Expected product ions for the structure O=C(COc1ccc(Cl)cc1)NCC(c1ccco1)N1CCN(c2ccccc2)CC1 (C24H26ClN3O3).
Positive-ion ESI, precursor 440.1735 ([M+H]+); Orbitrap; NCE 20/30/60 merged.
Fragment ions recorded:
dominant (> 30 %): 141.0100	163.1228	278.0577 | intermediate (5–30 %): 55.0176	94.0648	95.0488	110.0598	113.0150	120.0805	122.0598	151.0627	250.0631	440.1725 | minor (≤ 5 %): 67.0539	139.0056	150.0547
